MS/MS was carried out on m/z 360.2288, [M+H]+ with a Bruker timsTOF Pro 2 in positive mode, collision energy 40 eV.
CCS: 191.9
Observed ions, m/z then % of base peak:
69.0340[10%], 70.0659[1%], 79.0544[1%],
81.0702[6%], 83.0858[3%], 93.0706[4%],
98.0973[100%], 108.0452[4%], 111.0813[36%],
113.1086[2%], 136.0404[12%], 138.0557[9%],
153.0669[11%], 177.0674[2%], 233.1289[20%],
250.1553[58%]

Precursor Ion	C20H30N3O3+
Formula	C20H29N3O3
Groups	amide; methoxy; pyridine; piperidine
Smiles	CCC1(C)CC1C(=O)N1CC(NC(=O)c2cncc(OC)c2)CCC1C
